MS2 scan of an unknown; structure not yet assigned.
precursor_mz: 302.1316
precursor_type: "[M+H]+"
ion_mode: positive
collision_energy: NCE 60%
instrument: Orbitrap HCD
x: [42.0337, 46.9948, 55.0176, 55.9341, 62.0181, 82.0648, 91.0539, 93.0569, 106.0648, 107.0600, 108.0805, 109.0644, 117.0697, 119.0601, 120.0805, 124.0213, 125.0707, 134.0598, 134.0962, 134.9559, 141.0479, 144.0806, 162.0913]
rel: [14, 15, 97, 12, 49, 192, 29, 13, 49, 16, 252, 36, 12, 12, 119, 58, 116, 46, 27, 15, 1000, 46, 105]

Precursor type [M+H]+; M(neutral) = 302.1316 - 1.0073 = 301.1243 Da.
At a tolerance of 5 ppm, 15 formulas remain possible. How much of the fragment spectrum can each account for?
C16H19N3OS -1.9 ppm, 99%
C11H19F4N3S +2.5 ppm, 66%
C9H16FN9S +3.3 ppm, 82%
m/z 162.0913 cannot arise from C9H16FN9S, but from C16H19N3OS it is readily C10H12NO+.
Assigned: C16H19N3OS; ppm error -1.9; rings + double bonds 9.
Peak-by-peak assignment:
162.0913 C10H12NO+, loss of C6H8N2S
141.0479 C6H9N2S+, loss of C10H11NO
134.0598 C8H8NO+, loss of C8H12N2S
124.0213 C6H6NS+, loss of C10H14N2O
120.0805 C8H10N+, loss of C8H10N2OS
108.0805 C7H10N+, loss of C9H10N2OS
106.0648 C7H8N+, loss of C9H12N2OS
62.0181 C2H6S+, loss of C14H14N3O
55.0176 C3H3O+, loss of C13H17N3S
Suggested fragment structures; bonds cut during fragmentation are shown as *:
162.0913 *CCC(=O)Nc1cccc(C)c1
141.0479 *Sc1nc(C)cc(C)n1
134.0598 *C(=O)Nc1cccc(C)c1
108.0805 *Nc1cccc(C)c1
Compound: Cc1cccc(NC(=O)CCSc2nc(C)cc(C)n2)c1; Formula: C16H19N3OS
